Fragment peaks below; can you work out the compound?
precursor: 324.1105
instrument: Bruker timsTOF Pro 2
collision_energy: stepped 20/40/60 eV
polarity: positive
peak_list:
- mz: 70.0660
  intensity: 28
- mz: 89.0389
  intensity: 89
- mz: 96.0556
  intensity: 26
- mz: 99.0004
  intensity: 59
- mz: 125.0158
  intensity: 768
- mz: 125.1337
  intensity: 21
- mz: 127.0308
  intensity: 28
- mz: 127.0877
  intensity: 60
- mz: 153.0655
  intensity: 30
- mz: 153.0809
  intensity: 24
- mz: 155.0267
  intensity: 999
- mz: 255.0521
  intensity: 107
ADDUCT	[M+H]+
FORMULA	C15H18ClN3O3
SMILES	c1cc(Cl)cc(CNC(=O)N2CC(=O)N(C3CC3)C2)c1OC
NAME	N-[(5-chloro-2-methoxyphenyl)methyl]-3-cyclopropyl-4-oxoimidazolidine-1-carboxamide
